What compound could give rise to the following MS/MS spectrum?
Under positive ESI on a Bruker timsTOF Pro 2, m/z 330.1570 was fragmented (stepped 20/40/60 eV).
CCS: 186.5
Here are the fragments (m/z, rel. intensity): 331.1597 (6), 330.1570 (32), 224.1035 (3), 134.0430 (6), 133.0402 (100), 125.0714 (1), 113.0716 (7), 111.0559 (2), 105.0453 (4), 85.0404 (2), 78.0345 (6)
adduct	[M+H]+
formula	C16H19N5O3
smiles	CCn1cc(OC2CN(C(=O)c3ccc(C#N)n3C)CC2O)cn1
